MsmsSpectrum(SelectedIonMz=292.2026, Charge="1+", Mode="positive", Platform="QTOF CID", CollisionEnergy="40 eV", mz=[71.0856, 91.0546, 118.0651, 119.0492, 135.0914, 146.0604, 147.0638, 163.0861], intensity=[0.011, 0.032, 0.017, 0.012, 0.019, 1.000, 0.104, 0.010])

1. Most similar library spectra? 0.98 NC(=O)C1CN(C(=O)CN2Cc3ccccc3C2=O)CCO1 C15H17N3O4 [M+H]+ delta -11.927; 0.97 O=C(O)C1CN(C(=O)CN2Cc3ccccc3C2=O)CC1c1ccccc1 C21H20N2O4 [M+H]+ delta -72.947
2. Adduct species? [M+H]+
3. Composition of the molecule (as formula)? C16H25N3O2
4. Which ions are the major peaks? 146.0604 C9H8NO+, 91.0546 C7H7+
5. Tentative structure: CCC(C)(C)NC(=O)CNc1cccc(C)c1C(=O)NC
